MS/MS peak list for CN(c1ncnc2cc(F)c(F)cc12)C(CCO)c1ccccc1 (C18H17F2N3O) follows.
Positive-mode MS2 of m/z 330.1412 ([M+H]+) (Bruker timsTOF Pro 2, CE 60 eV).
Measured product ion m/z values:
77.0394 [20]
79.0550 [17]
91.0549 [100]
103.0549 [17]
105.0705 [65]
154.0342 [29]
165.0266 [19] "C8H3F2N2+"
167.0421 [36] "C8H5F2N2+"
181.0453 [16]
194.0529 [16] "C9H6F2N3+"
196.0686 [67] "C9H8F2N3+"
